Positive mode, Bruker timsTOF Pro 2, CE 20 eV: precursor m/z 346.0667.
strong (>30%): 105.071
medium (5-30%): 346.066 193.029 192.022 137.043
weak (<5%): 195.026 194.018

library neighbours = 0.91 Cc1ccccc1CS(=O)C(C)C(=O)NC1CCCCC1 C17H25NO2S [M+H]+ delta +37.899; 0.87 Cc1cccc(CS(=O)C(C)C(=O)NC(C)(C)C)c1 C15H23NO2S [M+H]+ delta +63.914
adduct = [M+H]+
formula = C18H16ClNO2S
precursor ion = C18H17ClNO2S+
fragments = 192.022 C10H7ClNO+, 137.043 C8H9S+, 105.071 C8H9+
smiles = Cc1ccc(CS(=O)Cc2coc(-c3ccccc3Cl)n2)cc1
